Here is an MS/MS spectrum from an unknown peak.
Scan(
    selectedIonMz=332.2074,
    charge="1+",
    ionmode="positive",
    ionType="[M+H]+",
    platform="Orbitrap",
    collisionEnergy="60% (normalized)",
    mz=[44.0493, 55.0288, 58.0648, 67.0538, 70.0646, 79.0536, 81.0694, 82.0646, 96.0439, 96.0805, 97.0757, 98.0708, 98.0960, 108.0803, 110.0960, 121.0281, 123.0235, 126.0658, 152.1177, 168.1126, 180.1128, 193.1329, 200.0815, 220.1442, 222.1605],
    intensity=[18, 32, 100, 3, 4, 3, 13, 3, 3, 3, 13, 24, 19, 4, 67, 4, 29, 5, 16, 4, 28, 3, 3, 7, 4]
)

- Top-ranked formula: C17H25N5O2
- Please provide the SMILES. Cc1cnc(OCC2CCCN(Cc3nc(C(C)C)no3)C2)nc1
